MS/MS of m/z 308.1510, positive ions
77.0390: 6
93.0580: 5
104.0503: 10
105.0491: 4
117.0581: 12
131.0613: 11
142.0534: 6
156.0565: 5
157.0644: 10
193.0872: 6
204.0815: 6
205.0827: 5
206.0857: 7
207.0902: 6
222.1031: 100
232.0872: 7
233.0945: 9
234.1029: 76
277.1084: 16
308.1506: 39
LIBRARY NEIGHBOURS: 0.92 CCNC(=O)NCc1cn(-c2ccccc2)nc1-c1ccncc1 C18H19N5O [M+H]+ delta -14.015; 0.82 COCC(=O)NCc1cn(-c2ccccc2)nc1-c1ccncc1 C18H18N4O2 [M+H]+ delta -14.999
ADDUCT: [M+H]+
NEUTRAL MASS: 307.1433
FORMULA: C17H17N5O
SMILES: CNC(=O)NCc1cn(-c2ccccc2)nc1-c1ccncc1
INSTRUMENT: Bruker timsTOF Pro 2
COLLISION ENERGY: stepped 20/40/60 eV
CCS: 178.3
